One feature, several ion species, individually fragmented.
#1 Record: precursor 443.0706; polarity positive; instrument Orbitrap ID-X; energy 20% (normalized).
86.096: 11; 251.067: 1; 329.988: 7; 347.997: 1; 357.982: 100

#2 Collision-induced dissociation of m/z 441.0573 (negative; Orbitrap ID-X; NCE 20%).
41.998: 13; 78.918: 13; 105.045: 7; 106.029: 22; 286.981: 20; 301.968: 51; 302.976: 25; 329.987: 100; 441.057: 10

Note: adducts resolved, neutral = 442.0633 from 443.0706 as [M+H]+, 442.0646 from 441.0573 as [M-H]-.
Formula: C20H19BrN4O3
Fragments: from the [M-H]- precursor, 329.987 C14H9BrN3O2-, 106.029 C6H4NO-, 105.045 C6H5N2-, 78.918 Br-, 41.998 CNO-
Smiles: O=C(Cn1cc(-c2nc(-c3cccc(Br)c3)no2)ccc1=O)NC1CCCC1
